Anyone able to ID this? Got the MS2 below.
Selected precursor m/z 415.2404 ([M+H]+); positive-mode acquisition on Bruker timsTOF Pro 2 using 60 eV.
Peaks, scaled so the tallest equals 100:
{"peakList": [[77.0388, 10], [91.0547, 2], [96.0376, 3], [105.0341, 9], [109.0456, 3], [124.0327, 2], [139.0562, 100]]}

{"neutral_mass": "414.2319", "precursor_ion": "C24H32FN2O3+", "fragments": "139.0562 C8H8FO+; 109.0456 C7H6F+; 96.0376 C6H5F+; 77.0388 C6H5+", "diagnostic_ions": "109.0456 = fluorobenzyl; 77.0388 = phenyl", "formula": "C24H31FN2O3", "rdbe": "10", "groups": "amide, methoxy, tertiary amine, benzene ring, piperidine, aryl fluoride", "smiles": "COc1ccc(CN2CCC(NC(=O)COc3ccc(C(C)C)cc3)CC2)cc1F"}
